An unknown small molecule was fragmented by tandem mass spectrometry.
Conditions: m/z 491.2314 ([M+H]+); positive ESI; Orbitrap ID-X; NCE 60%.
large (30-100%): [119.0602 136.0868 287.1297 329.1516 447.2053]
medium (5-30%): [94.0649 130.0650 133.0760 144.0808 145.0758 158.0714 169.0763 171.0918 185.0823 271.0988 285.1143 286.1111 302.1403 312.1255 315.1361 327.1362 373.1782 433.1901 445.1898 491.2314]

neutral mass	490.2230
formula	C28H26N8O
smiles	Cc1ccc(-c2ncn(-c3ccc(Nc4nccc(-c5cccc(N6CCOCC6)c5)n4)cc3)n2)cn1
